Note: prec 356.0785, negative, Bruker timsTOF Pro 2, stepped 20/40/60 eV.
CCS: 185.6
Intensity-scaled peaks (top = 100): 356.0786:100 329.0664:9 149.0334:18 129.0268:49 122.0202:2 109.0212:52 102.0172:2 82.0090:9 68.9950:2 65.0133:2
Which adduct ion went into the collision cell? [M-H]-. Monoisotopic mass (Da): 357.0856. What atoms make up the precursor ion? C16H14ClF3N3O-. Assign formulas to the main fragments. 329.0664 C15H13ClF3N2O-; 149.0334 C5H4F3N2-; 129.0268 C5H3F2N2-; 109.0212 C5H2FN2-. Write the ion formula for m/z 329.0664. C15H13ClF3N2O-. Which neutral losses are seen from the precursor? CHN (hydrogen cyanide) to 329.0664. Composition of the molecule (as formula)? C16H15ClF3N3O. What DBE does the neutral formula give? 9. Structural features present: amide; benzene ring; pyrazole; trifluoromethyl; aryl chloride. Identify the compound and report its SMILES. C(F)(F)(F)Cn1cc(C(=O)NCC2(c3cccc(Cl)c3)CC2)cn1.
